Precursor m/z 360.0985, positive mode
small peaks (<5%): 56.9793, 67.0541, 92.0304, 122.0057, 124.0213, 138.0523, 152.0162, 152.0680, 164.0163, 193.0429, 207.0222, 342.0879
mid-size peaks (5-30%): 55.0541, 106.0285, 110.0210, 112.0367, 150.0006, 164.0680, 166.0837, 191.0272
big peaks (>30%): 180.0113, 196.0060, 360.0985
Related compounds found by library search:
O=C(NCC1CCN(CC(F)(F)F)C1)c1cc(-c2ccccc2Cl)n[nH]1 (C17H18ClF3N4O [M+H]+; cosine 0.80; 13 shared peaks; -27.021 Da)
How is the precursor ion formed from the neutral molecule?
[M+H]+
What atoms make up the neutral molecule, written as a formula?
C15H16F3N3O2S
Key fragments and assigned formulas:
191.0272 C9H7N2OS+; 180.0113 C8H6NO2S+; 166.0837 C7H11F3N+; 164.0680 C7H9F3N+; 150.0006 C7H4NOS+; 112.0367 C3H5F3N+; 106.0285 C6H4NO+; 55.0541 C4H7+
Give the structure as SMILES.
O=C(NCC1CCN(CC(F)(F)F)C1)c1csc(-c2ccoc2)n1
Instrument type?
Orbitrap ID-X
Collision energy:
NCE 20/45/60 merged
